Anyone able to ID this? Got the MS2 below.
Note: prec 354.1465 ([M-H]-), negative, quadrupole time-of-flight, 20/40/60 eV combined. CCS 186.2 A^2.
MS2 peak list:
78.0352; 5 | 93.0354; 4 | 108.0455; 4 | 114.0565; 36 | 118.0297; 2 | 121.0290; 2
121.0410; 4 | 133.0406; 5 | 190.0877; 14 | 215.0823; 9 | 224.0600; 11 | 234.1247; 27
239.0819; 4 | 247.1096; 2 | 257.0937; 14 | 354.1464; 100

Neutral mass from [M-H]-: 354.1465 + 1.0073 = 355.1538 Da.
Formula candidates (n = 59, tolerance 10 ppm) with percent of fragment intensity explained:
C19H21N3O4 +1.6 ppm, 100%
C14H22ClN7O2 +4.0 ppm, 100%
C13H22N7O3P +4.5 ppm, 100%
C12H18FN9O3 +5.9 ppm, 100%
Coverage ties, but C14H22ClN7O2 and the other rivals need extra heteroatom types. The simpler C19H21N3O4 is right (+1.6 ppm; RDBE 11).
Product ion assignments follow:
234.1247 C12H16N3O2-, loss of C7H4O2
215.0823 C12H11N2O2-, loss of C7H9NO2
190.0877 C11H12NO2-, loss of C8H8N2O2
133.0406 C7H5N2O-, loss of C12H15NO3
121.0410 C6H5N2O-, loss of C13H15NO3
108.0455 C6H6NO-, loss of C13H14N2O3
93.0354 C6H5O-, loss of C13H15N3O3
78.0352 C5H4N-, loss of C14H16N2O4
Assign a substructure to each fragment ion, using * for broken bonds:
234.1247 *N1CCCC1C(=O)NCc1cccnc1OC
215.0823 *NC(=O)C1CCCN1C(=O)c1ccccc1*
190.0877 *C1CCCN1C(=O)c1ccccc1O
133.0406 *C(=O)NCc1cccnc1*
Name: 1-(2-hydroxybenzoyl)-N-[(2-methoxypyridin-3-yl)methyl]pyrrolidine-2-carboxamide; Formula: C19H21N3O4; SMILES: C(=O)(NCc1cccnc1OC)C1CCCN1C(=O)c1ccccc1O
